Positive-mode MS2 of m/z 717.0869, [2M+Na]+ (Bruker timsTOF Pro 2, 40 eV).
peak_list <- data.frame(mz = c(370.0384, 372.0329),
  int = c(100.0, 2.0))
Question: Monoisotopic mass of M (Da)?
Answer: 347.0495
Question: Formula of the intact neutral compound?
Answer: C16H14ClN3O2S
